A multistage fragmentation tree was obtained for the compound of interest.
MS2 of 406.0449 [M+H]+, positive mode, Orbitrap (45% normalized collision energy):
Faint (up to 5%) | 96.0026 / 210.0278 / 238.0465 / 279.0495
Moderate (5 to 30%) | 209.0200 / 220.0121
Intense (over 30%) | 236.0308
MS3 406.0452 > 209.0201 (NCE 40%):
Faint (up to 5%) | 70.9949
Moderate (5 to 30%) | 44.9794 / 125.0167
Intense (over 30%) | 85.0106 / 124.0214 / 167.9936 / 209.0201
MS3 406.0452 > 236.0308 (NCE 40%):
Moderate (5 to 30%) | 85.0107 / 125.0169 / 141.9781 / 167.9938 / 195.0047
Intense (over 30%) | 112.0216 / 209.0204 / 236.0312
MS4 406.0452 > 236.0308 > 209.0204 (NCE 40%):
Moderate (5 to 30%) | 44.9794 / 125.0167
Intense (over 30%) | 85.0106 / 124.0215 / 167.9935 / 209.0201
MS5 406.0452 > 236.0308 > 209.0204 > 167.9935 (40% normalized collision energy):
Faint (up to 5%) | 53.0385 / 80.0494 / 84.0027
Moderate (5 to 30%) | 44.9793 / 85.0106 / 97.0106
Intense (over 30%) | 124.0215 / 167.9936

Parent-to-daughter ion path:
C18H17ClN3O2S2+ -(C9H8ClNO2)-> C9H9N2S2+
C18H17ClN3O2S2+ -(C8H7ClO2)-> C10H10N3S2+ -(CHN)-> C9H9N2S2+ -(C2H3N)-> C7H6NS2+
Q: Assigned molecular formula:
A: C18H16ClN3O2S2
Q: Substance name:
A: GNF-Pf-2618
Q: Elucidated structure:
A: O=C(COc1ccc(Cl)cc1)N1CCc2nc(-c3csc(C)n3)sc2C1
